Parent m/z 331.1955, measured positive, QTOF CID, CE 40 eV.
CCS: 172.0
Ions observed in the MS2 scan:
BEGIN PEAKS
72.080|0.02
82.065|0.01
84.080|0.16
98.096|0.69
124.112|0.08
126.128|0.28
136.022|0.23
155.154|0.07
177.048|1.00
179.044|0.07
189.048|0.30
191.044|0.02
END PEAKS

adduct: [M+H]+
precursor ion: C18H27N4S+
fragments: 189.048 C10H9N2S+; 177.048 C9H9N2S+; 98.096 C6H12N+
diagnostic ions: 84.080 = tetrahydropyridinium (piperidine type)
formula: C18H26N4S
smiles: CC(C)N1CCC(NCCc2nc(-c3ccccn3)cs2)CC1
name: 1-(propan-2-yl)-N-{2-[4-(pyridin-2-yl)-1,3-thiazol-2-yl]ethyl}piperidin-4-amine
